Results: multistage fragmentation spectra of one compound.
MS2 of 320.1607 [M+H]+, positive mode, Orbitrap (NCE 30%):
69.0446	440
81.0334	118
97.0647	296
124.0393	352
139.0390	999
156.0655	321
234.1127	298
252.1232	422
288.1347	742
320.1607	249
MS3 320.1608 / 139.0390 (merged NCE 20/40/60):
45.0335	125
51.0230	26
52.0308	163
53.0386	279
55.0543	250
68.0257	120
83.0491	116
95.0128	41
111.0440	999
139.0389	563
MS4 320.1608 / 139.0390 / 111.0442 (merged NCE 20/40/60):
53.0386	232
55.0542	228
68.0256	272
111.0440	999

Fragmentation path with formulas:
C16H22N3O4+, minus C9H15N3O gives C7H7O3+, minus CO gives C6H7O2+
FORMULA	C16H21N3O4
SMILES	COCc1ccc(C(=O)NC2CC(Cn3ccnc3)CC2O)o1
